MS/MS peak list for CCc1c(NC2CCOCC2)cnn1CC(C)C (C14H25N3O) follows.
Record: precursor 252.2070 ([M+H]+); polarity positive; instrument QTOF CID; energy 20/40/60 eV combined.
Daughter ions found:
• 252.208 (1.00) = C14H26N3O+
• 168.150 (0.69) = C9H18N3+
• 180.150 (0.18) = C10H18N3+
• 95.060 (0.17) = C5H7N2+
• 112.087 (0.15) = C5H10N3+
• 124.088 (0.10) = C6H10N3+
• 111.079 (0.09)
• 67.054 (0.06) = C5H7+
Ion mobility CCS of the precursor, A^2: 163.1
